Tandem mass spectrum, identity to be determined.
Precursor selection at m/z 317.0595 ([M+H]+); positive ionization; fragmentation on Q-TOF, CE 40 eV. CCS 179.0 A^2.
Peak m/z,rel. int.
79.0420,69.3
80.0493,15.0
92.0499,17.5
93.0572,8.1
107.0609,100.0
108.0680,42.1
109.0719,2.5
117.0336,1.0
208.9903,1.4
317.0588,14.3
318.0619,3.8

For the [M+H]+ case the neutral comes to 317.0595 - 1.0073 = 316.0522 Da.
Formula: C15H12N2O4S, +1.4 ppm, RDBE 11 (one of 79 candidates at 10 ppm).
Given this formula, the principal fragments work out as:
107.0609 C6H7N2+, loss of C9H6O4S
92.0499 C6H6N+, loss of C9H7NO4S
79.0420 C5H5N+, loss of C10H8NO4S
What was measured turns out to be O=c1ccc2cc(S(=O)(=O)NCc3cccnc3)ccc2o1, i.e. C15H12N2O4S.
